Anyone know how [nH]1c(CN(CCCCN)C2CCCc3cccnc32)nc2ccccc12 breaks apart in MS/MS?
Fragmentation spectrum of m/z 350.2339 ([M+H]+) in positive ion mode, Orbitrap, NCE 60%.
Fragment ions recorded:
(70.065 6%)[C4H8N+] (72.081 19%)[C4H10N+] (84.081 100%)[C5H10N+] (86.096 28%)[C5H12N+] (99.091 5%)[C5H11N2+] (117.057 5%)[C8H7N+] (119.060 11%)[C7H7N2+] (130.065 2%)[C9H8N+] (131.060 20%)[C8H7N2+] (132.081 89%)[C9H10N+] (134.096 3%)[C9H12N+] (146.071 5%)[C8H8N3+] (147.092 22%)[C9H11N2+] (161.107 6%)[C10H13N2+] (201.139 9%)[C13H17N2+] (262.134 2%)[C17H16N3+]
